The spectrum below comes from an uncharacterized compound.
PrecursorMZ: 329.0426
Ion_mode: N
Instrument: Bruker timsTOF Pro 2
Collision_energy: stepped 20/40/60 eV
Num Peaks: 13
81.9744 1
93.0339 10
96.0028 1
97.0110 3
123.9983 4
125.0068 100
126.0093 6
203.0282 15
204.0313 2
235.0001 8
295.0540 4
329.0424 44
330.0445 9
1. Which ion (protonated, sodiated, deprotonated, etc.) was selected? [M-H]-
2. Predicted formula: C16H14N2O2S2
3. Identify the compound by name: 2-(2,3-dihydro-1,4-benzoxathiin-2-yl)-5,6-dimethyl-3H,4H-thieno[2,3-d]pyrimidin-4-one
4. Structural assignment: Cc1sc2nc(C3CSc4ccccc4O3)[nH]c(=O)c2c1C
